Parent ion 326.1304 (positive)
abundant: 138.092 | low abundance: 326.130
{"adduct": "[M+H]+", "neutral_mass": "325.1238", "candidate_formulas": "C12H21ClF5NO (-0.2 ppm), C15H17F2N3O3 (-2.1 ppm), C13H16F5N3O (+5.4 ppm); 45 CHNOPSFCl formulas within 10 ppm", "formula": "C15H17F2N3O3", "groups": "amide; lactam; pyridine", "smiles": "O=C1CC2(NC(=O)c3ccc(OC(F)F)nc3)CCCCC2N1", "instrument": "Bruker timsTOF Pro 2", "collision_energy": "20 eV", "ccs": "179.7"}
